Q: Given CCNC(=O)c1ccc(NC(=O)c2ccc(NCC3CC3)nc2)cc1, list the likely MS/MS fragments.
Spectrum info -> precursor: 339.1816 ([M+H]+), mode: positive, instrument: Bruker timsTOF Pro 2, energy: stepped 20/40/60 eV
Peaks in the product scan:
Tall [>30%]: 120.045 [C7H6NO+]; 121.040 [C6H5N2O+]; 175.088 [C10H11N2O+]; 240.077 [C13H10N3O2+]; 285.135 [C15H17N4O2+]; 294.124 [C17H16N3O2+]; 339.182 [C19H23N4O2+]. Medium [5-30%]: 92.049 [C6H6N+]; 93.045 [C5H5N2+]; 133.040 [C7H5N2O+]; 252.077 [C14H10N3O2+]; 268.145 [C16H18N3O+].
CCS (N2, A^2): 191.7
